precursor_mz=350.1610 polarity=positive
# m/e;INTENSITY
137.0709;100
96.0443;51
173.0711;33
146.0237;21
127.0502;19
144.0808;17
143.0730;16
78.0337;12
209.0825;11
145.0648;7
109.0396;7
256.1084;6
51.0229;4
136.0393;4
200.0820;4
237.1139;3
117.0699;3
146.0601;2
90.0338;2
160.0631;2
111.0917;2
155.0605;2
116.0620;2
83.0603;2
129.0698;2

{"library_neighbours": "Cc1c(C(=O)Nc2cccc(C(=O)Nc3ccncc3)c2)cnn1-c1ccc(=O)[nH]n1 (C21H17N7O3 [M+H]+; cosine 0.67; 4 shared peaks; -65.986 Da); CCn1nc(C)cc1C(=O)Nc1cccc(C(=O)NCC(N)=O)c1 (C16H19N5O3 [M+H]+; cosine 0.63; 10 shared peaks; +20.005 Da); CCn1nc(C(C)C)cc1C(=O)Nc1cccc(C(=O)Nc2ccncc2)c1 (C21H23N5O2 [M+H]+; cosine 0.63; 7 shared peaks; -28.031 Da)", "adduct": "[M+H]+", "candidate_formulas": "C19H19N5O2 (-0.4 ppm), C16H23ClF3N3 (+1.3 ppm), C16H28FNO2S2 (-2.4 ppm), C14H22F3N5S (-3.1 ppm); 26 CHNOPSFCl formulas within 5 ppm", "formula": "C19H19N5O2", "precursor_ion": "C19H20N5O2+", "fragments": "256.1084 C14H14N3O2+; 209.0825 C12H9N4+; 200.0820 C11H10N3O+; 146.0237 C8H4NO2+; 137.0709 C7H9N2O+; 109.0396 C5H5N2O+; 78.0337 C5H4N+", "smiles": "CCn1nc(C)cc1C(=O)Nc1cccc(C(=O)Nc2ccccn2)c1", "instrument": "Orbitrap ID-X", "collision_energy": "60% (normalized)"}
